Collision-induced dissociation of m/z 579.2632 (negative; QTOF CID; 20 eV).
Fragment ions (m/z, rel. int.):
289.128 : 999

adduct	[2M-H]-
formula	C12H17F3N4O
